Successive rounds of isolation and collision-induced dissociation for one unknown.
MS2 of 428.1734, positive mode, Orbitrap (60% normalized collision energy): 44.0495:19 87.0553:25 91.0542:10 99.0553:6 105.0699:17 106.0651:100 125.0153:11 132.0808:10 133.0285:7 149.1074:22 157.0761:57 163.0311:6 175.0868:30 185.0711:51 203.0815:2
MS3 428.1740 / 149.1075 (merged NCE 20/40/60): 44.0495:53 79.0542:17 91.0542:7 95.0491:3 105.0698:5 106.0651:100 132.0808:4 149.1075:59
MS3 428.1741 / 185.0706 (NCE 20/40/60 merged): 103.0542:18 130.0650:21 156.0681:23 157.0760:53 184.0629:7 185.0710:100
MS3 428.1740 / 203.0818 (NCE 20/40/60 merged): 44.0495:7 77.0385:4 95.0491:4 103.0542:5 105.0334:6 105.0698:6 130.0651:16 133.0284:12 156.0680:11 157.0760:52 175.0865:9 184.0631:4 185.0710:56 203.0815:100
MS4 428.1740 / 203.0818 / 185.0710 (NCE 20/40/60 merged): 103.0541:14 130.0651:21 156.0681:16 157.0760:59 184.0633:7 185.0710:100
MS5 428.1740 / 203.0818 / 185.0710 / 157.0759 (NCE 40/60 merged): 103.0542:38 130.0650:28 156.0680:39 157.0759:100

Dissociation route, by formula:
C23H27ClN3O3+, minus C14H14ClNO3 gives C9H13N2+
C23H27ClN3O3+, minus C12H18ClNO2 gives C11H9N2O+
C23H27ClN3O3+, minus C12H16ClNO gives C11H11N2O2+, minus H2O gives C11H9N2O+, minus CO gives C10H9N2+
1. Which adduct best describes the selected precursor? [M+H]+
2. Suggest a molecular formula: C23H26ClN3O3
3. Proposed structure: O=C1NCCN(C(=O)NCC2(c3cccc(Cl)c3)CCOCC2)C1c1ccccc1
